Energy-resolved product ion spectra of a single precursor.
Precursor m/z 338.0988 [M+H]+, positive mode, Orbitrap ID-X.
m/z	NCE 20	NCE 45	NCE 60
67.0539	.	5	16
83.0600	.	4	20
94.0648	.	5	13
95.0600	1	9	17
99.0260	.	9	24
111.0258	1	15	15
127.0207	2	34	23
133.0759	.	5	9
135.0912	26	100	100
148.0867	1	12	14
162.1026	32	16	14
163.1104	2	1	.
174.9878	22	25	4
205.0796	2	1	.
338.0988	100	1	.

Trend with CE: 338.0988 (C15H20N3O2S2+) dominant early, 135.0912 (C8H11N2+) dominant late.
Interpreted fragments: 174.9878 C6H7O2S2+, 162.1026 C9H12N3+, 148.0867 C8H10N3+, 135.0912 C8H11N2+, 111.0258 C6H7S+, 99.0260 C5H7S+, 83.0600 C4H7N2+, 67.0539 C5H7+
Which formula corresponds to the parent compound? C15H19N3O2S2
SMILES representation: c1(C)cc(C)c(S(=O)(=O)N2CCC=C(c3cnn(C)c3)C2)s1
